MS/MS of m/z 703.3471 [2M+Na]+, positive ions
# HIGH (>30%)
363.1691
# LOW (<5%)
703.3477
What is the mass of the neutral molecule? 340.1787. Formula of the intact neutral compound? C20H24N2O3. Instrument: Bruker timsTOF Pro 2. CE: stepped 20/40/60 eV. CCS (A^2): 266.3.
